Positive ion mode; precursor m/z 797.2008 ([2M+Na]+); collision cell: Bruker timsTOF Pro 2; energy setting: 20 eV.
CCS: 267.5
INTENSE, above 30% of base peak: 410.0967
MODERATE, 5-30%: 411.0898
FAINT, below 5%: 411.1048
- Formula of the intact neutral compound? C17H12F3N7O
